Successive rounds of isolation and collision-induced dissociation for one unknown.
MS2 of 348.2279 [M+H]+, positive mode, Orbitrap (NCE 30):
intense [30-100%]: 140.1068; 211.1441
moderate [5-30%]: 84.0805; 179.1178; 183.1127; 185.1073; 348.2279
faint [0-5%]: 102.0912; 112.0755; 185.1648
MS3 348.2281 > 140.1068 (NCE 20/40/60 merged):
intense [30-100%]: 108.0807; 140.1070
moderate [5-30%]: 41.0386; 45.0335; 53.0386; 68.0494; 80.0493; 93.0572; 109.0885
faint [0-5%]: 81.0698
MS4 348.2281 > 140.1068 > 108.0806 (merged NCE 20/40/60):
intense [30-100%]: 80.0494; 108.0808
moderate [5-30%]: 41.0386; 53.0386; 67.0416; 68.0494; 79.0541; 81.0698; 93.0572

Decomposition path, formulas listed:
C19H30N3O3+ -(C11H16N2O2)-> C8H14NO+ -(CH4O)-> C7H10N+
Top-ranked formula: C19H29N3O3. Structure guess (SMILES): CCOc1ccccc1NC(=O)N1CCC(N2CCC(OC)C2)CC1.
